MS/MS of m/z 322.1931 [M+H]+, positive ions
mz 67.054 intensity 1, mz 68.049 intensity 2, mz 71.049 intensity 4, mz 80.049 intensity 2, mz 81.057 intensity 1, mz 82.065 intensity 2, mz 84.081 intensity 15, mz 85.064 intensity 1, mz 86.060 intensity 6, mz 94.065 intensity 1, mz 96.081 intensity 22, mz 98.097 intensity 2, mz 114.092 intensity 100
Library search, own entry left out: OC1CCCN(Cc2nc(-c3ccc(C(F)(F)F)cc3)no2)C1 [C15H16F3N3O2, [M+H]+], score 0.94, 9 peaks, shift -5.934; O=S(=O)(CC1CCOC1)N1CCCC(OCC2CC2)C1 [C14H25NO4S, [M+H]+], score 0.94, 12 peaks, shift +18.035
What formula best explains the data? C17H24FN3O2
Assign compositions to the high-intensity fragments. 114.092 C6H12NO+, 96.081 C6H10N+, 84.081 C5H10N+
Hallmark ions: 84.081 = tetrahydropyridinium (piperidine type)
Write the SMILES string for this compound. c1(N2CCN(C(=O)CN3CCCC(O)C3)CC2)ccccc1F
Instrument: Bruker timsTOF Pro 2
CE: 60 eV
Collision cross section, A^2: 182.4
